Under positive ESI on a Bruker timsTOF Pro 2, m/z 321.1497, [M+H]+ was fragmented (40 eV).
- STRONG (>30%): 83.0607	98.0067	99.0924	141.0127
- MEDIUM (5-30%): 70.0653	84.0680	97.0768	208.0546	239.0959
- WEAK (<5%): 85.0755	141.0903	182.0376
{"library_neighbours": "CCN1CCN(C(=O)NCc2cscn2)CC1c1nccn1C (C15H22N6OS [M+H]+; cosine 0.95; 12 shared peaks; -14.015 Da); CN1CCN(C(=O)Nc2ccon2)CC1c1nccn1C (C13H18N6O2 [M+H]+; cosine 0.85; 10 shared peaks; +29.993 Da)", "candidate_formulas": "C14H20N6OS (+1.5 ppm), C13H24F4O2S (-2.8 ppm), C19H22F2S (+4.4 ppm), C9H20F4N6S (+5.6 ppm); 41 CHNOPSFCl formulas within 10 ppm", "formula": "C14H20N6OS", "precursor_ion": "C14H21N6OS+", "fragments": "141.0127 C5H5N2OS+; 99.0924 C5H11N2+; 98.0067 C4H4NS+; 97.0768 C5H9N2+; 83.0607 C4H7N2+", "smiles": "CN1CCN(C(=O)NCc2cscn2)CC1c1nccn1C"}
